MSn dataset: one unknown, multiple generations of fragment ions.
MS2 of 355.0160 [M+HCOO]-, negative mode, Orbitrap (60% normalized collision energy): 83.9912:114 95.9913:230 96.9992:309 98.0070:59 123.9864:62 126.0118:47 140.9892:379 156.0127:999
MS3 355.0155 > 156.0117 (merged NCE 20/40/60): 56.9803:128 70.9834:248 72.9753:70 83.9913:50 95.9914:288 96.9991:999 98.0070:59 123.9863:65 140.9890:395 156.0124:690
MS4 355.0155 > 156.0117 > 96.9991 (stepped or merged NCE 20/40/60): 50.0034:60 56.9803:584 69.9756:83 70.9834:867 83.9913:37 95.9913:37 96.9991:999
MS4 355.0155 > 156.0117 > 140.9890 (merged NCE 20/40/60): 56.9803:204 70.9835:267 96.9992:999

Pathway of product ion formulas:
C14H12ClN2O5S- -(C8H6ClNO3)-> C6H6NO2S- -(C2H3O2)-> C4H3NS-
C14H12ClN2O5S- -(C8H6ClNO3)-> C6H6NO2S- -(CH3)-> C5H3NO2S-
Which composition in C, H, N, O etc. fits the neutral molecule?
C13H11ClN2O3S
Molecular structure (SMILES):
COC(=O)c1sccc1NC(=O)Nc1ccc(Cl)cc1
